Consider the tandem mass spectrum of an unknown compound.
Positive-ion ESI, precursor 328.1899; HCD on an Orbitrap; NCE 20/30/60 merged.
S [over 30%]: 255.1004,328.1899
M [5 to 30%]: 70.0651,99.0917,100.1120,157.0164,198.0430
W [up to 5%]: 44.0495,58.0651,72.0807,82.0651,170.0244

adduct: [M+H]+
formula: C15H26ClN5O
groups: tertiary amine, aniline nitrogen, piperazine, aryl chloride
smiles: CCN(CC)CCn1ncc(N2CCN(C)CC2)c(Cl)c1=O
